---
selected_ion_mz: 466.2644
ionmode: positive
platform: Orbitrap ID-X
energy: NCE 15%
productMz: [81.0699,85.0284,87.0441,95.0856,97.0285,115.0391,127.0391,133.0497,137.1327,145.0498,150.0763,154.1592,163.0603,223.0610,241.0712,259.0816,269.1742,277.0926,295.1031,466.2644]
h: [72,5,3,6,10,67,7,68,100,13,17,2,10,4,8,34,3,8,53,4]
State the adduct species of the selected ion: [M+NH4]+. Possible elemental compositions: C21H36O10 (-0.6 ppm), C26H32N4OS (+2.0 ppm), C20H35Cl2FN6 (+4.8 ppm); 69 CHNOPSFCl formulas within 5 ppm. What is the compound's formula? C21H36O10. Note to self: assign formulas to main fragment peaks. 295.1031 C11H19O9+; 259.0816 C11H15O7+; 145.0498 C6H9O4+; 137.1327 C10H17+; 133.0497 C5H9O4+; 115.0391 C5H7O3+; 97.0285 C5H5O2+; 81.0699 C6H9+. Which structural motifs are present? alcohol; glycoside; prenyl. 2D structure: CC(C)=CCCC(C)=CCOC1OC(COC2OCC(O)(CO)C2O)C(O)C(O)C1O. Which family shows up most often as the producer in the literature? Hypoxidaceae.
